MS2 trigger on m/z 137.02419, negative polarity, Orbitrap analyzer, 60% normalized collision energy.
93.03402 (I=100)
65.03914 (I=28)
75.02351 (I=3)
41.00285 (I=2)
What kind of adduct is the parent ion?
[M-H]-
Deduce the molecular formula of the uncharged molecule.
C7H6O3
Product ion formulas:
93.03402 C6H5O-, 65.03914 C5H5-
Number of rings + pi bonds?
5
State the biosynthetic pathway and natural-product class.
Shikimates and Phenylpropanoids > Phenolic acids (C6-C1) > Simple phenolic acids
Structure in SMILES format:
O=C(O)c1ccccc1O
Exam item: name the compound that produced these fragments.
salicylic acid
